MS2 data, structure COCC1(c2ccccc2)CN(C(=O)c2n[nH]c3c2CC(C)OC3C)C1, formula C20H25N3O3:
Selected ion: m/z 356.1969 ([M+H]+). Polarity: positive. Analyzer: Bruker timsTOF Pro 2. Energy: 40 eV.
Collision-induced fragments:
+++ >30%:
179.0822 [C9H11N2O2+],135.0560 [C7H7N2O+]
++ 5-30%:
129.0709 [C10H9+]
+ <5%:
146.0971 [C10H12N+],128.0629 [C10H8+]
